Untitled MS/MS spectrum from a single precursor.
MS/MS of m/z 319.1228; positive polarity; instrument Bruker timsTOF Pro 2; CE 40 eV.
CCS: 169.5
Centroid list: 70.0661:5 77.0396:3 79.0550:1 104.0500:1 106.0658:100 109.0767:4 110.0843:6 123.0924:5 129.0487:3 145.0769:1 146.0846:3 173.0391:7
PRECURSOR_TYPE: [M+H]+
Assigned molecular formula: C15H18N4O2S
Can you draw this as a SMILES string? CC(C)c1nc(S(=O)(=O)N(CCC#N)c2ccccc2)c[nH]1
Molecule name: N-(2-cyanoethyl)-N-phenyl-2-(propan-2-yl)-1H-imidazole-4-sulfonamide
